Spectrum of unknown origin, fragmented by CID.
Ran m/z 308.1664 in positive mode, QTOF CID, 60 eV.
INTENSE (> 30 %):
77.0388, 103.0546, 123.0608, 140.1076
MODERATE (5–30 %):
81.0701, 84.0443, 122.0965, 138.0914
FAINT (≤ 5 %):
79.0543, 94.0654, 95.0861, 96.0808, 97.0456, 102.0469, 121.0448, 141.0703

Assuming [M+H]+, what neutral mass results? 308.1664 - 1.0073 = 307.1591 Da.
Considering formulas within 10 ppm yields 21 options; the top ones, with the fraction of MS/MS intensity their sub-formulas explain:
C17H22FNO3 +2.4 ppm, 100%
C13H21N7S +3.9 ppm, 87%
C15H19F2N5 -5.6 ppm, 100%
Tied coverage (C17H22FNO3 / C15H19F2N5). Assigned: C17H22FNO3 | +2.4 ppm | RDBE 7
Sub-formulas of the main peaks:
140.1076 C8H14NO+, loss of C9H9FO2
123.0608 C8H8F+, loss of C9H15NO3
103.0546 C8H7+, loss of C9H16FNO3
81.0701 C6H9+, loss of C11H14FNO3
77.0388 C6H5+, loss of C11H18FNO3; phenyl
Match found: C17H22FNO3 / CC(C(=O)N1CCCCC1CCC(=O)O)c1cccc(F)c1
